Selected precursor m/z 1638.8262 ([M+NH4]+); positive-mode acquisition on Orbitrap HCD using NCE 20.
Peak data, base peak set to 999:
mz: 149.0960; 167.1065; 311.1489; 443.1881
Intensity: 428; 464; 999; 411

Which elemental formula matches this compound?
C78H124O35
What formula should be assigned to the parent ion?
C78H128NO35+
Translate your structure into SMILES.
C1(O)C(OC2CCC3(C)C(CCC4(C)C3CC=C3C5CC(C)(C)CCC5(C(=O)OC5OC(CO)C(O)C(OC(=O)C(C)=CCCC(C)(O)C=C)C5OC5OC(C)C(OC6OCC(O)C(OC7OCC(O)C(O)C7O)C6O)C(O)C5O)CCC34C)C2(C)C)OC(COC2OCC(O)C(O)C2OC2OCC(O)C(O)C2O)C(O)C1O
Producer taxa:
Gleditsia sinensis
